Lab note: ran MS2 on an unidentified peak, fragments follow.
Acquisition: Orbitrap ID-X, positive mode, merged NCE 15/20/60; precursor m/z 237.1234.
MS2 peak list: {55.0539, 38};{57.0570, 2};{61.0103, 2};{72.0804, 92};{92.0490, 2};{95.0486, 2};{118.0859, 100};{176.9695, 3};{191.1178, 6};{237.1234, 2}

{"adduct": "[M+H]+", "neutral_mass": "236.1161", "precursor_ion": "C12H17N2O3+", "fragments": "191.1178 C11H15N2O+; 118.0859 C5H12NO2+; 72.0804 C4H10N+; 55.0539 C4H7+", "neutral_losses": "CH2O2 (formic acid (or H2O + CO)) to 191.1178", "diagnostic_ions": "72.0804 = valine immonium", "formula": "C12H16N2O3", "rdbe": "6", "groups": "carboxylic acid, urea, benzene ring", "smiles": "CC(C)C(NC(=O)Nc1ccccc1)C(=O)O", "name": "2-[(anilinocarbonyl)amino]-3-methylbutanoic acid"}
